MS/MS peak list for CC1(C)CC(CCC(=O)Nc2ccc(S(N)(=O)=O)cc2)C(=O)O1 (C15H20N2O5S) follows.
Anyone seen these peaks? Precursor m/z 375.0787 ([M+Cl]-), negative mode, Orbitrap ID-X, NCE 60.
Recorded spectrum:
# S above 30% of base peak
171.0224
# M 5-30%
77.9649,78.9727
# W below 5%
295.1112
